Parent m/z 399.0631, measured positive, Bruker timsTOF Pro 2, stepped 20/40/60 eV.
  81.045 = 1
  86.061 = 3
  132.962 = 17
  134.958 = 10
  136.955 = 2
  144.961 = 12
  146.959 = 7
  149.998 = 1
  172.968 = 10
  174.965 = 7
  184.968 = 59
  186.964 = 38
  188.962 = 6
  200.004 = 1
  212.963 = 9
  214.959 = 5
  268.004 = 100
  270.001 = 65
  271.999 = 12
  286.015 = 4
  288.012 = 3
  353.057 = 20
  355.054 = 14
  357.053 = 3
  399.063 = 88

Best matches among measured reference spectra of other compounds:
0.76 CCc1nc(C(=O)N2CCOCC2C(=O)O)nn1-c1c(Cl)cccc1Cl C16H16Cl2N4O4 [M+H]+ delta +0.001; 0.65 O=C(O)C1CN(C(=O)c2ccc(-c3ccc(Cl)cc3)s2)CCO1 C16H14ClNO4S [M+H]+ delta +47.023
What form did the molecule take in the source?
[M+H]+
What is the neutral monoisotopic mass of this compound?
398.0549
Formula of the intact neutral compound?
C16H16Cl2N4O4
Which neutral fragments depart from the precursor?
CH2O2 (formic acid (or H2O + CO)) to 353.057
Molecular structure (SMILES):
CCc1nc(C(=O)N2CCOC(C(=O)O)C2)nn1-c1c(Cl)cccc1Cl
